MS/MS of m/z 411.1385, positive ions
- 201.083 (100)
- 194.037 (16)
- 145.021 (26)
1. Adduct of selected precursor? [M+H]+
2. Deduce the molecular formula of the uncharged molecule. C19H21ClF2N4O2
3. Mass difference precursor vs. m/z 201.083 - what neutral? C10H11ClN2O
4. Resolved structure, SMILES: CC(C)Cn1ncc(C(=O)NC2CCN(c3ccc(Cl)cc3)C2=O)c1C(F)F
5. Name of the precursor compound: N-[1-(4-chlorophenyl)-2-oxopyrrolidin-3-yl]-5-(difluoromethyl)-1-(2-methylpropyl)-1H-pyrazole-4-carboxamide
6. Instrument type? Orbitrap ID-X
7. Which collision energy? NCE 30
